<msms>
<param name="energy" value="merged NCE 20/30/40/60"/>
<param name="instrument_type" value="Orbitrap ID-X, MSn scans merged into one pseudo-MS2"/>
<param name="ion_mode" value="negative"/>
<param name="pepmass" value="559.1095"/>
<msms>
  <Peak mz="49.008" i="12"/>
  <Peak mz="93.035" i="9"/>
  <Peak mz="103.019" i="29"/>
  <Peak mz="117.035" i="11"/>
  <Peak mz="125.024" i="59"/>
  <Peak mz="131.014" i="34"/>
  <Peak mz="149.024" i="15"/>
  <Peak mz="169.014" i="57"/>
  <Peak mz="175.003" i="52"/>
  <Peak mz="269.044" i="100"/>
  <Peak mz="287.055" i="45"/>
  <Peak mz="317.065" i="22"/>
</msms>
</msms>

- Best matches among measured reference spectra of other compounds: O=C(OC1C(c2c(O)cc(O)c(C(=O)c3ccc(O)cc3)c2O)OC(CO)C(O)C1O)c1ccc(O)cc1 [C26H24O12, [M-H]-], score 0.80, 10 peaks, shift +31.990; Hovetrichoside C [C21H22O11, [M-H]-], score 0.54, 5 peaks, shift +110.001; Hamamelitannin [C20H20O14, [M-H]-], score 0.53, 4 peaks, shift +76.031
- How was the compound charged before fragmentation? [M-H]-
- Molecular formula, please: C26H24O14
- formula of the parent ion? C26H23O14-
- Top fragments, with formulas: 287.055 C15H11O6-; 269.044 C15H9O5-; 175.003 C9H3O4-; 169.014 C7H5O5-; 125.024 C6H5O3-
- Characteristic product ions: 169.014 = gallate
- Compound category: Carbohydrates and carbohydrate conjugates
- Deduced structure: O=C(OC1C(c2c(O)cc(O)c(C(=O)c3ccc(O)cc3)c2O)OC(CO)C(O)C1O)c1cc(O)c(O)c(O)c1
